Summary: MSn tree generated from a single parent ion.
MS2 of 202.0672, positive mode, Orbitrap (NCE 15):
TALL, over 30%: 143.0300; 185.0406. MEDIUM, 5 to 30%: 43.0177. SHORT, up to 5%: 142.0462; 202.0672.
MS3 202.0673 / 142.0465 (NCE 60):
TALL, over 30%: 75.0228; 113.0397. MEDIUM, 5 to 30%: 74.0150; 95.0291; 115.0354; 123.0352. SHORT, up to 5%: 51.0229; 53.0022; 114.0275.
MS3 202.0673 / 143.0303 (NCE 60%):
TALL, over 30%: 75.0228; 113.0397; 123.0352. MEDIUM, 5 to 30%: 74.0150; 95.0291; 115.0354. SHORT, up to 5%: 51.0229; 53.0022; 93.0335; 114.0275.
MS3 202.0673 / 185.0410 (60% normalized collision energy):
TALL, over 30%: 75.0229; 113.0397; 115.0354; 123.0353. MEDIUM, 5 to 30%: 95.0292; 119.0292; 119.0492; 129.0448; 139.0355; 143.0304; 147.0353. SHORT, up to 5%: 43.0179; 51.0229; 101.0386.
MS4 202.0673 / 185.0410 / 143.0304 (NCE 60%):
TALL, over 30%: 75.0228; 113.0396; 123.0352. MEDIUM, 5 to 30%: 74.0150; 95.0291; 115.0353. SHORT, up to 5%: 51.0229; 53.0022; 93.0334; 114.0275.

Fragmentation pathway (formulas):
C9H10F2NO2+, minus C2H4O2 gives C7H6F2N+
C9H10F2NO2+, minus C2H5NO gives C7H5F2O+
C9H10F2NO2+, minus H3N gives C9H7F2O2+, minus C2H2O gives C7H5F2O+
Q: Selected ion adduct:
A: [M+H]+
Q: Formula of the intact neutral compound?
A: C9H9F2NO2
Q: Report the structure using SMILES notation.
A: NC(CC(=O)O)c1ccc(F)cc1F
Q: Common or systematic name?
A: (3R)-3-amino-3-(2,4-difluorophenyl)propanoic acid
